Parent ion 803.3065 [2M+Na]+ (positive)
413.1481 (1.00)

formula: C23H22N2O4
fragments: 413.1481 C23H22N2NaO4+
rdbe: 14
instrument: Bruker timsTOF Pro 2
collision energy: 20 eV
ccs: 281.5
